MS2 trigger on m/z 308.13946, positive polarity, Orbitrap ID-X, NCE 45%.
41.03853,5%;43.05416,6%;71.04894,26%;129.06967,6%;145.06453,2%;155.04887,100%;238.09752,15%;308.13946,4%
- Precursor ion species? [M+H]+
- Possible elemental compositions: C18H17N3O2 (+0.3 ppm), C10H21N5O4S (+2.5 ppm), C13H20F3N3S (-2.7 ppm), C15H18FN3O3 (-3.4 ppm); 16 CHNOPSFCl formulas within 5 ppm
- Proposed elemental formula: C18H17N3O2
- Which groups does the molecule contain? amide, benzene ring, pyrazole
- Proposed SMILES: O=C(Nc1cnn(C2CCOC2)c1)c1cccc2ccccc12
